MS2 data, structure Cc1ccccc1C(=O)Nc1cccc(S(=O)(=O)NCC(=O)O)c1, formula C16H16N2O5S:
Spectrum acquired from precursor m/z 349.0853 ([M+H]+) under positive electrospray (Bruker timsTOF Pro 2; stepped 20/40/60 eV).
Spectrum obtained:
1) 119.0493 [100]
2) 91.0544 [36]
3) 292.0646 [32]
4) 303.0806 [32]
5) 210.0916 [24]
6) 274.0539 [8]
7) 170.0604 [7]
8) 195.0681 [6]
Collision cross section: 178.8
